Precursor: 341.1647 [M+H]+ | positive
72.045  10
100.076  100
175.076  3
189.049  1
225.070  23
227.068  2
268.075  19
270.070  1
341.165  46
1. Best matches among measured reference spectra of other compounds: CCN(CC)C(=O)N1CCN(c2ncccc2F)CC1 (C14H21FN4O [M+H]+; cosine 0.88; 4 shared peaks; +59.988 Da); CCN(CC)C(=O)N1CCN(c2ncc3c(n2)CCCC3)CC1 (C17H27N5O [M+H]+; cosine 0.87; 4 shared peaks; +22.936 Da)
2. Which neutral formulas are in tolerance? C15H21F5N2O (+0.1 ppm), C15H30ClO4P (+1.2 ppm), C15H24N4O3S (+1.5 ppm), C12H25FN4O4S (-1.9 ppm), C16H25N2O4P (+6.6 ppm); 46 CHNOPSFCl formulas within 10 ppm
3. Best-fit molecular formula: C15H24N4O3S
4. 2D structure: CCN(CC)C(=O)N1CCN(c2ccccc2S(N)(=O)=O)CC1
5. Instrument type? Bruker timsTOF Pro 2
6. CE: 20 eV
7. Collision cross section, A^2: 175.1
